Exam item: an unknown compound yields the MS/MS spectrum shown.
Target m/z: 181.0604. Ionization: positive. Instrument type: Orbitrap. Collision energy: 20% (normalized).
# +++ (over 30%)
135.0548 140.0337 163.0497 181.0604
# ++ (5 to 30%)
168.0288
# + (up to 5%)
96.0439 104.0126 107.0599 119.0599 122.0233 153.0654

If [M+H]+ is correct, the neutral compound is 181.0604 - 1.0073 = 180.0531 Da.
Exam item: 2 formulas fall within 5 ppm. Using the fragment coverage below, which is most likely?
C6H10F2N2S -0.8 ppm, 27%
C8H8N2O3 -2.0 ppm, 97%
Alternative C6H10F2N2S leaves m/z 135.0548 unexplained; C8H8N2O3 annotates it as C7H7N2O+.
C8H8N2O3 explains the most fragment signal, so it is taken as the formula (-2.0 ppm, 6 rings plus double bonds).
Annotated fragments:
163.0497 C8H7N2O2+, loss of water (H2O)
135.0548 C7H7N2O+, loss of formic acid (or H2O + CO) (CH2O2)
119.0599 C7H7N2+, loss of CH2O3
Annotation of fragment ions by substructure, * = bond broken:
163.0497 *C(=O)c1cccc(C(=O)NC)n1
135.0548 *c1cccc(C(=O)NC)n1
Best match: CNC(=O)c1cccc(C(=O)O)n1 [C8H8N2O3]
